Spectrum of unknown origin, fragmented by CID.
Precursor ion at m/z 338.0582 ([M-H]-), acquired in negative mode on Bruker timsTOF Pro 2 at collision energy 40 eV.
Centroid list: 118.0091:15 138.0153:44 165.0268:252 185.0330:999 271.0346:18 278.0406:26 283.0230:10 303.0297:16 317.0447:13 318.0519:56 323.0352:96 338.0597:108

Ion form [M-H]-; neutral M computed as 338.0582 + 1.0073 = 339.0655.
100 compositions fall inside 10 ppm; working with C15H12F3N3OS (+0.5 ppm; RDBE 10).
Which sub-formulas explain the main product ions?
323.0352 C14H8F3N3OS-, loss of a methyl radical (CH3)
318.0519 C15H10F2N3OS-, loss of hydrogen fluoride (FH)
138.0153 C7H2F2N-, loss of C8H9FN2OS
Fragment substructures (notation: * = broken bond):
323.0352 *Cc1cc2c(=O)[nH]c(Cc3ccc(C(F)(F)F)cn3)nc2s1
On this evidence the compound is 6-ethyl-2-{[5-(trifluoromethyl)pyridin-2-yl]methyl}-3H,4H-thieno[2,3-d]pyrimidin-4-one (C15H12F3N3OS), SMILES CCc1cc2c(=O)[nH]c(Cc3ccc(C(F)(F)F)cn3)nc2s1.
